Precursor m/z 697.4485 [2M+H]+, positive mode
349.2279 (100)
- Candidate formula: C23H28N2O
- What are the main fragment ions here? 349.2279 C23H29N2O+
- Which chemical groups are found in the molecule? amide; primary amine; benzene ring
- What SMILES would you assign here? Cc1ccccc1C1CC(N(C(=O)c2ccc(C(C)N)cc2)C2CC2)C1
- Assigned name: 4-(1-aminoethyl)-N-cyclopropyl-N-[3-(2-methylphenyl)cyclobutyl]benzamide
- Instrument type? Bruker timsTOF Pro 2
- Collision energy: 20 eV
- Collision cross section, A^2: 270.9
